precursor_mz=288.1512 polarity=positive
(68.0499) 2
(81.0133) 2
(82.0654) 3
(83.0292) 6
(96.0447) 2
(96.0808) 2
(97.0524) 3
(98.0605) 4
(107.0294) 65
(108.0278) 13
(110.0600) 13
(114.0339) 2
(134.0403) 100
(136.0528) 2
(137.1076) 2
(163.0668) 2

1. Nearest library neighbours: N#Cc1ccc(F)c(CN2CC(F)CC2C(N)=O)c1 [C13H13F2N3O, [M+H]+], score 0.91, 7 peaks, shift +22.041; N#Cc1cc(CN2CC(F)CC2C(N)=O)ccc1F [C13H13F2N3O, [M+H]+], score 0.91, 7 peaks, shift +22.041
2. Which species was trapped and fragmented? [M+H]+
3. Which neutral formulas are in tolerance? C16H18FN3O (+1.9 ppm), C14H23FNO2P (-3.9 ppm), C19H17N3 (+5.8 ppm); 17 CHNOPSFCl formulas within 10 ppm
4. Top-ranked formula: C16H18FN3O
5. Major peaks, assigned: 134.0403 C8H5FN+, 110.0600 C6H8NO+, 107.0294 C7H4F+, 98.0605 C5H8NO+, 97.0524 C5H7NO+, 82.0654 C5H8N+
6. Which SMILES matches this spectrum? CN1CC2C(CCCN2Cc2ccc(F)cc2C#N)C1=O
7. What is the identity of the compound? 2-{[(4aR,7aS)-6-methyl-5-oxo-octahydro-1H-pyrrolo[3,4-b]pyridin-1-yl]methyl}-5-fluorobenzonitrile
8. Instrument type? Bruker timsTOF Pro 2
9. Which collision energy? 60 eV
10. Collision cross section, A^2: 162.5
